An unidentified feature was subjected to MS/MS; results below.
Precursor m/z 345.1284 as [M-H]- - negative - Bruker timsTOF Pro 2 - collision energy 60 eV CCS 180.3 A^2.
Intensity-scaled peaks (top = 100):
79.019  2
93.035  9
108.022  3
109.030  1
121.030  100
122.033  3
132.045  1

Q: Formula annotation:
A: C18H22N2O3S
Q: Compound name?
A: 8-hydroxy-N-[2-methyl-3-(thiophen-2-yl)propyl]-2,3,4,5-tetrahydro-1,4-benzoxazepine-4-carboxamide
Q: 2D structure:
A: CC(CNC(=O)N1CCOc2cc(O)ccc2C1)Cc1cccs1
